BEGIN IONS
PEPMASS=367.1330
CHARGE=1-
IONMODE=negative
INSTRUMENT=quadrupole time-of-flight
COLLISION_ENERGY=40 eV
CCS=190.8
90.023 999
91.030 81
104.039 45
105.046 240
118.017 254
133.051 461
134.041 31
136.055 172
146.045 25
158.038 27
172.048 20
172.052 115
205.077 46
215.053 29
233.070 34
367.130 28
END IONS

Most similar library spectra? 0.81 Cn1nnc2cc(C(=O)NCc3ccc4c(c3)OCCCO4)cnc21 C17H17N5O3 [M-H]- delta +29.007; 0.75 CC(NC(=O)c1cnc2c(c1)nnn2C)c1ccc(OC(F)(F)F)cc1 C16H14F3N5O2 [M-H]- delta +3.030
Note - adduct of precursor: [M-H]-
Neutral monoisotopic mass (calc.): 368.1397
Chemical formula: C18H17FN6O2
What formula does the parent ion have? C18H16FN6O2-
Fragment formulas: 136.055 C8H7FN-; 133.051 C6H5N4-; 91.030 C5H3N2-
Elucidated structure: Cn1nnc2cc(C(=O)NC3CCN(Cc4ccc(F)cc4)C3=O)cnc21
